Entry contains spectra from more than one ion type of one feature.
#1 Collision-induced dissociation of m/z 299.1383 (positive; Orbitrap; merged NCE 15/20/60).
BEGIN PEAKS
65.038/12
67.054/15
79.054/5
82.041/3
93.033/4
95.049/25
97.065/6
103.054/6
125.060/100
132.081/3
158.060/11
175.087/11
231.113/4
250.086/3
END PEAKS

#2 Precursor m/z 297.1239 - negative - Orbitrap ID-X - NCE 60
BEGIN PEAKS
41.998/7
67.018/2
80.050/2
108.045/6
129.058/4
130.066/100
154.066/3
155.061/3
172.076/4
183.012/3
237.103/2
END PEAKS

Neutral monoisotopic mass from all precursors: 298.1310 from 299.1383 as [M+H]+; 298.1312 from 297.1239 as [M-H]-.
- Formula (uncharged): C17H18N2O3
- What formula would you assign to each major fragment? from the [M+H]+ precursor, 175.087 C10H11N2O+; 125.060 C7H9O2+; 95.049 C6H7O+; 67.054 C5H7+; 65.038 C5H5+
- Which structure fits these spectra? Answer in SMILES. COCC(NC(=O)c1cc2cccc(C)c2[nH]1)c1ccco1
